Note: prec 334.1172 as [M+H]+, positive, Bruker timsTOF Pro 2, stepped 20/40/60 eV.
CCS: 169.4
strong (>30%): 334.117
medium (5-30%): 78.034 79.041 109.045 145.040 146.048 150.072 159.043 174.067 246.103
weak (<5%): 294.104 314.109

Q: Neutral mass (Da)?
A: 333.1089
Q: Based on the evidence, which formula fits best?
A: C17H14F3N3O
Q: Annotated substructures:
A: benzene ring, pyridine, pyrimidine, trifluoromethyl
Q: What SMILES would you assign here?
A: CN(Cc1ccccc1C(F)(F)F)c1cc(=O)n2ccccc2n1
